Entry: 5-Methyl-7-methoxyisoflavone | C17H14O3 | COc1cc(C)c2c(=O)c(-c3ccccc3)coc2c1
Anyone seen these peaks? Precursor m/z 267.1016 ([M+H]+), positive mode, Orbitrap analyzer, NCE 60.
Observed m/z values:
91.0541	40
103.0541	19
165.0547	21
178.0780	17	C14H10+
179.0858	20	C14H11+
181.0650	21
196.0885	29
211.1122	13
223.0759	100	C15H11O2+
224.0838	47	C15H12O2+
267.1023	19	C17H15O3+
